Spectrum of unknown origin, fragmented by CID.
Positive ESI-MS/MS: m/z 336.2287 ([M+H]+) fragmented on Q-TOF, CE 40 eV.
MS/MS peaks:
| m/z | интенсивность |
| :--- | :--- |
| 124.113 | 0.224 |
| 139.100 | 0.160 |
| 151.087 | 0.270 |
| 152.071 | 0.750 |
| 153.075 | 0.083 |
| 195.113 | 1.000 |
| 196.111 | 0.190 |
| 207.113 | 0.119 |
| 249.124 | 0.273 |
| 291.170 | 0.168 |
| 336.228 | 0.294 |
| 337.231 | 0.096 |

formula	C18H29N3O3
groups	amide; tertiary amine; morpholine
smiles	CN(C)C1CCC2C(C1)OCCN2C(=O)c1cc(C(C)(C)C)on1
